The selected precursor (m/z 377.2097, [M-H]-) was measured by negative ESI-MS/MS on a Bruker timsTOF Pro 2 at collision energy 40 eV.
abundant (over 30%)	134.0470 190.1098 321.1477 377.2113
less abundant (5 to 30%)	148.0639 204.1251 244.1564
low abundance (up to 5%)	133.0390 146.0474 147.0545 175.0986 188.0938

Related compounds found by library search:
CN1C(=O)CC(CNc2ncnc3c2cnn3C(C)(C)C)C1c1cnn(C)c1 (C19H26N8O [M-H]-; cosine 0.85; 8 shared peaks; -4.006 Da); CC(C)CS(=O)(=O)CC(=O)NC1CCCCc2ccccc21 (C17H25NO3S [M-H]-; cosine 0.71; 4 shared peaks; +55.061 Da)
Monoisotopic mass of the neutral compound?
378.2168
Elemental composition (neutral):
C21H26N6O
Which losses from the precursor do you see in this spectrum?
C4H8 (butene) to 321.1477
Which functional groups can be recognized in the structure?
lactam, benzene ring, pyrazole, pyrimidine
Compound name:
1-benzyl-4-[({1-tert-butyl-1H-pyrazolo[3,4-d]pyrimidin-4-yl}amino)methyl]pyrrolidin-2-one
Any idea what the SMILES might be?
CC(C)(C)n1ncc2c(NCC3CC(=O)N(Cc4ccccc4)C3)ncnc21
